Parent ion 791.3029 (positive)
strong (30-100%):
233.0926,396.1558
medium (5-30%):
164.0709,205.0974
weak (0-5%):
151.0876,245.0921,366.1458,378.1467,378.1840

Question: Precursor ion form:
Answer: [2M+H]+
Question: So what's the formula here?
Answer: C21H21N3O5
Question: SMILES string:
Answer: O=C(Nc1cnc2c(c1)COCC2)C1CC(=O)N(c2ccc3c(c2)OCCO3)C1
Question: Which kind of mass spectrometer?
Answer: Bruker timsTOF Pro 2
Question: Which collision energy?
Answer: 60 eV
Question: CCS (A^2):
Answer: 272.2
